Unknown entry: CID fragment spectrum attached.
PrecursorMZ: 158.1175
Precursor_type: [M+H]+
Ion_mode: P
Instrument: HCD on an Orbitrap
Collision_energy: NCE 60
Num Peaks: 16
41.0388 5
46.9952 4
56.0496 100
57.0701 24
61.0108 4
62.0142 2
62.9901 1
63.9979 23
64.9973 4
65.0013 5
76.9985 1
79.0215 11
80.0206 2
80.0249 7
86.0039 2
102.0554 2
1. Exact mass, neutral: 157.1103
2. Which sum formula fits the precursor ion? C8H16NO2+
3. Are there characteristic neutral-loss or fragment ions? 57.0701 = butyl cation
4. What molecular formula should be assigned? C8H15NO2
5. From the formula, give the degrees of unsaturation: 2
6. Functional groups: carboxylic acid, tertiary amine
7. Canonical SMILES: CC(C)(C)N1CCC1C(=O)O
